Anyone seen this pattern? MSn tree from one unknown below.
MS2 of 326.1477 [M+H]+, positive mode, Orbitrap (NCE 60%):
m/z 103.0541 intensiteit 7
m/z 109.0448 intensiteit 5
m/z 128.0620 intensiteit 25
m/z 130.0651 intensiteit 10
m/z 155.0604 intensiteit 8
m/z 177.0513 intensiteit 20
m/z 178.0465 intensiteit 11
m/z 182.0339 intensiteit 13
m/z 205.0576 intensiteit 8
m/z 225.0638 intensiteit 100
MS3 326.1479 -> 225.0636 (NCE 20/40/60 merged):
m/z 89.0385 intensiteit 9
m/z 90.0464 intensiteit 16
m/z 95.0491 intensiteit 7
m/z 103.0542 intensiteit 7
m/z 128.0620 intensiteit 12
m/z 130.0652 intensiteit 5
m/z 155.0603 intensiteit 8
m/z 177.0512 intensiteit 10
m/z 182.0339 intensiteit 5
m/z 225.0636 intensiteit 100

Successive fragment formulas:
C16H19F3N3O+ -(C5H11NO)-> C11H8F3N2+
1. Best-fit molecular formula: C16H18F3N3O
2. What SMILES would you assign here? FC(F)(F)c1ccn(-c2ccc(CNC3CCOCC3)cc2)n1
